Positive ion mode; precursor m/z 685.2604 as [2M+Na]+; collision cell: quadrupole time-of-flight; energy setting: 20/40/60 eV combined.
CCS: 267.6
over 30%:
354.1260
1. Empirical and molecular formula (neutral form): C17H21N3O2S
2. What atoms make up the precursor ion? C34H42N6NaO4S2+
